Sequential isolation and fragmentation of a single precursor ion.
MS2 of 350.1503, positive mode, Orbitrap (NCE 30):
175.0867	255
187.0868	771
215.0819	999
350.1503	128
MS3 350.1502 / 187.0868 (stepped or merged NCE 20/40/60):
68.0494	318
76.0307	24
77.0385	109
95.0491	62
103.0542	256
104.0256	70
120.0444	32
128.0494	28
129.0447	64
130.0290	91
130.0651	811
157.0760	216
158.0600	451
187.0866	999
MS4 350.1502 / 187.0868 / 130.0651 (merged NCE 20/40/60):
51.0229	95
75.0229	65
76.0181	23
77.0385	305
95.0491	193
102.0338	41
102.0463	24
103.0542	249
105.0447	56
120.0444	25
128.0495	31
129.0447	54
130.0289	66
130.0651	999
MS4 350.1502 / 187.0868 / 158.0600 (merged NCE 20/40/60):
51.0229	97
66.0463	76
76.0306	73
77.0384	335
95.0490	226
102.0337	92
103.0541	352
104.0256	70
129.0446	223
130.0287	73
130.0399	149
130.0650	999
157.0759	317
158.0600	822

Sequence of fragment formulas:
C20H20N3O3+, minus C9H9NO2 gives C11H11N2O+, minus C2H3NO gives C9H8N+
C20H20N3O3+, minus C9H9NO2 gives C11H11N2O+, minus CH3N gives C10H8NO+
Question: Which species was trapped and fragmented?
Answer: [M+H]+
Question: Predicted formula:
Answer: C20H19N3O3
Question: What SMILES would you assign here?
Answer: CCc1nc(OCC(=O)Nc2cccc(C(C)=O)c2)c2ccccc2n1
